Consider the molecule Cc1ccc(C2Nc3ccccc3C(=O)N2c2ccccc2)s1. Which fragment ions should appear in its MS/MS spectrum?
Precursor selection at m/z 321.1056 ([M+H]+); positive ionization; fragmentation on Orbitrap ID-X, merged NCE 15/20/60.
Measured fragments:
high, above 30% of base peak at m/z 130.0286 / 228.0479.
mid, 5-30% at m/z 95.0488 / 200.0529 / 321.1055.
low, below 5% at m/z 77.0383 / 105.0333 / 120.0442 / 125.0053 / 129.0697 / 167.0729.
